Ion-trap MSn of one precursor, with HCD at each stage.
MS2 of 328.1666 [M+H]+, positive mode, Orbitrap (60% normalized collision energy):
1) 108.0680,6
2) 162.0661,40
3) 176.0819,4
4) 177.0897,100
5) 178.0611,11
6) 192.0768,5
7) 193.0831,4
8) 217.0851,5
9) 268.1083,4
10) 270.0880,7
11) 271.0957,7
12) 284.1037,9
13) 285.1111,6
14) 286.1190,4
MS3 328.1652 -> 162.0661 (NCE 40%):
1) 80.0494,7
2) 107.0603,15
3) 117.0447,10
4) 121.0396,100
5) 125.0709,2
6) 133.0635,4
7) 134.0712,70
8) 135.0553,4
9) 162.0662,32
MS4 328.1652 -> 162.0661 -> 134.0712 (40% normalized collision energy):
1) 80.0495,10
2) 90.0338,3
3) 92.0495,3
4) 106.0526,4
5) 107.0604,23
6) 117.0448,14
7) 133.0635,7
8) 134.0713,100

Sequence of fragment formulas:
C18H22N3O3+ -(C10H14O2)-> C8H8N3O+ -(CO)-> C7H8N3+
{"formula": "C18H21N3O3", "smiles": "CCCOc1cccc(Oc2cc3c(cc2N)n(C)c(=O)n3C)c1"}
